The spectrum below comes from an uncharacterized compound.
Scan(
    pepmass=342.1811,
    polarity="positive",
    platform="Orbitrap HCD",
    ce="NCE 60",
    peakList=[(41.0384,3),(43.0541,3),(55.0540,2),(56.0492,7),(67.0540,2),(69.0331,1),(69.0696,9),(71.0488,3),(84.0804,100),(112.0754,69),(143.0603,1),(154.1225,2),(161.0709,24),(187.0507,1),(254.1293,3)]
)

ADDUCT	[M+H]+
FORMULA	C19H23N3O3
GROUPS	amide, benzene ring, pyridine, piperidine
SMILES	O=c1[nH]ccc2c(NC(=O)C3CCCN(C(=O)CCC)C3)cccc12
